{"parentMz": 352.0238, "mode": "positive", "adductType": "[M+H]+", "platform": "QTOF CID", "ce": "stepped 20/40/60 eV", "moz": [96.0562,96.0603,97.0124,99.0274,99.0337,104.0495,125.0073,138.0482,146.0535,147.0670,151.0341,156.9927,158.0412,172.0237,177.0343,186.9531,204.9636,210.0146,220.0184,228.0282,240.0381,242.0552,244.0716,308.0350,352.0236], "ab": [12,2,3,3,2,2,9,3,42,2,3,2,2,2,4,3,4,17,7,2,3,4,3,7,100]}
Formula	C11H11F2N3O4S2
Groups	carboxylic acid; aniline nitrogen; sulfonamide; thiophene; pyrazole
Smiles	c1(NS(=O)(=O)c2cc(C(=O)O)sc2C)ccn(CC(F)F)n1
